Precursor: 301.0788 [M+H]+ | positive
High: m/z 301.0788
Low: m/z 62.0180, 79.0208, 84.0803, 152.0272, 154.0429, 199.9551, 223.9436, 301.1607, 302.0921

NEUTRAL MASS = 300.0715
CANDIDATE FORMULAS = C10H15ClF6O (-0.1 ppm), C11H16N4O2S2 (+0.2 ppm), C21H13Cl (+3.2 ppm), C10H20O6S2 (+4.6 ppm); 29 CHNOPSFCl formulas within 5 ppm
FORMULA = C11H16N4O2S2
SMILES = Cc1nn2c(S(=O)(=O)N3CCCCC3)c(C)nc2s1
NAME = 1-({2,6-DIMETHYLIMIDAZO[2,1-B][1,3,4]THIADIAZOL-5-YL}SULFONYL)PIPERIDINE
INSTRUMENT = Orbitrap ID-X
COLLISION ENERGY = NCE 20%
